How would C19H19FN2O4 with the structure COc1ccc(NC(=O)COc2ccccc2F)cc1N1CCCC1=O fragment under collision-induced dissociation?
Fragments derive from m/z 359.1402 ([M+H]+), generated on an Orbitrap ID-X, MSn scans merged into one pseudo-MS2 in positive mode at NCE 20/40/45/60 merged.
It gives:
65.038;9.5,
80.013;16.1,
92.049;10.6,
120.044;18.7,
148.039;34.2,
163.062;43.8,
191.081;10.5,
359.139;100.0
